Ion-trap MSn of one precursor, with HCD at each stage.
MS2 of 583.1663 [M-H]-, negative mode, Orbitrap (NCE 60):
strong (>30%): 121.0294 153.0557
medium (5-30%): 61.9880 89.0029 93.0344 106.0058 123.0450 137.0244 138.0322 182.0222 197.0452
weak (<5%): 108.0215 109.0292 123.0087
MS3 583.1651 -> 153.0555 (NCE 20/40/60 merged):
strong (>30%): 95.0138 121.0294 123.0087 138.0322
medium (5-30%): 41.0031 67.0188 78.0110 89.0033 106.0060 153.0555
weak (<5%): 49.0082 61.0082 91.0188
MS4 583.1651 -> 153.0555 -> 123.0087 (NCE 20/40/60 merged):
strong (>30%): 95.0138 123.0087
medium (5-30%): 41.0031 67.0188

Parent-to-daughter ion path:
C26H31O15- -(C18H22O12)-> C8H9O3- -(C2H6)-> C6H3O3-
1. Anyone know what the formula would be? C26H32O15
2. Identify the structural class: Tannins / Hydrolyzable tannins
3. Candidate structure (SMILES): COc1cc(C(=O)OCC2(O)COC(OC3C(Oc4ccc(O)cc4)OC(CO)C(O)C3O)C2O)cc(OC)c1O
4. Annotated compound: Seguinoside F
